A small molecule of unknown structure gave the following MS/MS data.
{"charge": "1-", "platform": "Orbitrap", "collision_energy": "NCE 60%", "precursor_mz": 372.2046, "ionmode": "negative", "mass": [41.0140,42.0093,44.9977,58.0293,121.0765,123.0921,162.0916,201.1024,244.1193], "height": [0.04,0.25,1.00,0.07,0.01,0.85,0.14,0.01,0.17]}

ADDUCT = [M+HCOO]-
FORMULA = C18H25N5O
GROUPS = amide, benzene ring
SMILES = O=C(CCCc1ccccc1)NCc1nnnn1C1CCCCC1
